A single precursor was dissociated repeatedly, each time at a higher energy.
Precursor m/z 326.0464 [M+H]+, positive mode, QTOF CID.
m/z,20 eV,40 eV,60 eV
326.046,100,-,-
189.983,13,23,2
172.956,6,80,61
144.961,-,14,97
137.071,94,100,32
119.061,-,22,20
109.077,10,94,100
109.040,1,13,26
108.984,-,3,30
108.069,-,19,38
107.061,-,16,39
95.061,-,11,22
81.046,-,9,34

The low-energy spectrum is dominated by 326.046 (C14H14Cl2N3O2+), the high-energy spectrum by 109.077 (C6H9N2+).
Assign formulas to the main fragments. 189.983 C7H6Cl2NO+; 172.956 C7H3Cl2O+; 144.961 C6H3Cl2+; 137.071 C7H9N2O+; 119.061 C7H7N2+; 109.077 C6H9N2+; 109.040 C5H5N2O+; 108.984 C6H2Cl+
Elemental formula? C14H13Cl2N3O2
Structure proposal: Clc1c(Cl)cccc1C(=O)NC1(c2ncc[nH]2)CCOC1
